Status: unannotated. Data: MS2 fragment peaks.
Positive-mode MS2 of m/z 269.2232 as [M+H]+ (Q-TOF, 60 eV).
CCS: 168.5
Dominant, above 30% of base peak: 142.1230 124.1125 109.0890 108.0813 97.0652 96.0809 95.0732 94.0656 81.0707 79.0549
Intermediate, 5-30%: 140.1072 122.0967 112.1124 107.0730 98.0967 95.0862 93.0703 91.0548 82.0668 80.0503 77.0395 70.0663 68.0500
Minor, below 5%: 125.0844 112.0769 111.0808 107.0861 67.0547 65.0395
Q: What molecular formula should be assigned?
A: C15H28N2O2
Q: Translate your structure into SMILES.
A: CC(O)C1CCN(CC(=O)N2CCCCCC2)CC1
